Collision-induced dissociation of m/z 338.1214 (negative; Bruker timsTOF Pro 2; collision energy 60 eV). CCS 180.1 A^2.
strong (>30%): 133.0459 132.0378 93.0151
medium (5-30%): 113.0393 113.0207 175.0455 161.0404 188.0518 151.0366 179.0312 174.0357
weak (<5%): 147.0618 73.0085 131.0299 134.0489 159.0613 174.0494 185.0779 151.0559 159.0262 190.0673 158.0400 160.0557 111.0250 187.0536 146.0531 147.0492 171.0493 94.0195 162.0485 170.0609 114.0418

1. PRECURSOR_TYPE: [M-H]-
2. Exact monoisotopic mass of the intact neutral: 339.1282
3. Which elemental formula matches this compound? C17H19F2NO4
4. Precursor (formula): C17H18F2NO4-
5. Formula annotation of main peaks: 133.0459 C9H6F-; 132.0378 C9H5F-; 93.0151 C6H2F-
6. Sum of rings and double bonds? 8
7. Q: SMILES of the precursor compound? O=C(O)CN(C(=O)C1CC1c1ccc(F)cc1F)C1CCOCC1
